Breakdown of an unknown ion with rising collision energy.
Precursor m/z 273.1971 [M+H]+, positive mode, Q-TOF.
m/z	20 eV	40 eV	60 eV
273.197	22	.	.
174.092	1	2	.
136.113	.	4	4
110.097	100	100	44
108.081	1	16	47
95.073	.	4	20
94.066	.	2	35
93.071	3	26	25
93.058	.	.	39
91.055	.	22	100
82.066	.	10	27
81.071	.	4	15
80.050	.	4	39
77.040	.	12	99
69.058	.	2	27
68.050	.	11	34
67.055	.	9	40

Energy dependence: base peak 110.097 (C7H12N+) at low CE -> 91.055 (C7H7+) at high CE.
Which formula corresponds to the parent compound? C17H24N2O. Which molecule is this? 5-cyclopropyl-N-(3-ethyl-4-methylphenyl)pyrrolidine-2-carboxamide. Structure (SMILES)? CCc1cc(NC(=O)C2CCC(C3CC3)N2)ccc1C.
